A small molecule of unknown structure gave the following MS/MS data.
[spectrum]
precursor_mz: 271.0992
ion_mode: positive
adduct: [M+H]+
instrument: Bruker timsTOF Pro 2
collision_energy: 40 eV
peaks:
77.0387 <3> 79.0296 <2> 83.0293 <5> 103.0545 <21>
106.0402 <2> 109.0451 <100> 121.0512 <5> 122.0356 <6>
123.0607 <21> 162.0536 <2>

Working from [M+H]+: M = 271.0992 - 1.0073 = 270.0919 Da.
Elemental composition C14H11FN4O (+0.9 ppm, RDBE 11), picked from 27 formulas within 10 ppm.
Top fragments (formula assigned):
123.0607 C8H8F+, loss of C6H4N4O
121.0512 C5H5N4+, loss of C9H7FO
109.0451 C7H6F+, loss of C7H6N4O; fluorobenzyl
103.0545 C8H7+, loss of C6H5FN4O
77.0387 C6H5+, loss of C8H7FN4O; phenyl
This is 2-{5-[2-(4-fluorophenyl)ethyl]-1,2,4-oxadiazol-3-yl}pyrazine (C14H11FN4O): Fc1ccc(CCc2nc(-c3cnccn3)no2)cc1
